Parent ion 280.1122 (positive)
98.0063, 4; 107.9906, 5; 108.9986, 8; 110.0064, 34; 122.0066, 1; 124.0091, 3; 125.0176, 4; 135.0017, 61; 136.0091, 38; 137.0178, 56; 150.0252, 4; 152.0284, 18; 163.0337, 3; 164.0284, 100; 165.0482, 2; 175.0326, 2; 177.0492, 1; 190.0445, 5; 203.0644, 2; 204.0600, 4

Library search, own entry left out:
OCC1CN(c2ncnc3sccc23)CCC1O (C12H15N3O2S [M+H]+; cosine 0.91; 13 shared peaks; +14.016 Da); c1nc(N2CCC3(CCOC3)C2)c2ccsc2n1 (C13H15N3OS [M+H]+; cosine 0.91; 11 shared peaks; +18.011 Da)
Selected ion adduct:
[M+H]+
Mass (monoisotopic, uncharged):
279.1041
Candidate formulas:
C13H17N3O2S (+2.8 ppm), C18H14FNO (-3.7 ppm), C12H22ClNO2S (-3.8 ppm), C10H16ClF2N5 (-4.7 ppm), C15H18ClNO2 (+8.3 ppm); 24 CHNOPSFCl formulas within 10 ppm
Which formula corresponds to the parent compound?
C13H17N3O2S
Main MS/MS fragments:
164.0284 C7H6N3S+, 137.0178 C6H5N2S+, 135.0017 C6H3N2S+
What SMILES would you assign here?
CCC(CC)(CNc1ncnc2ccsc12)C(=O)O
Instrument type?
Bruker timsTOF Pro 2
Energy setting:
60 eV
Collision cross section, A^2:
161.3
